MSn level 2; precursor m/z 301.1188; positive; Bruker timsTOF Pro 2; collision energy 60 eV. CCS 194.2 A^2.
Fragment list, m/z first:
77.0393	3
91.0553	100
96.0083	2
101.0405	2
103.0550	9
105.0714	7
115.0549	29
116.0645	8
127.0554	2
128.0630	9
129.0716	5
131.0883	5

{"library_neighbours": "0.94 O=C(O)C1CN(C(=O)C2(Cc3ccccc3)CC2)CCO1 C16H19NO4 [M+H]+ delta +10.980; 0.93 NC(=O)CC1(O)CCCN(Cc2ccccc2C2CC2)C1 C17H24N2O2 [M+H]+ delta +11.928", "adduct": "[M+H]+", "candidate_formulas": "C16H16N2O4 (+1.7 ppm), C19H15F3 (-3.5 ppm), C10H18F2N2O6 (-5.9 ppm), C16H17ClN4 (-8.8 ppm); 43 CHNOPSFCl formulas within 10 ppm", "formula": "C16H16N2O4", "groups": "ester, amide, methoxy, benzene ring", "name": "rac-methyl 5-{[(1R,2R)-2-phenylcyclobutyl]carbamoyl}-1,2-oxazole-3-carboxylate", "smiles": "COC(=O)c1cc(C(=O)NC2CCC2c2ccccc2)on1"}
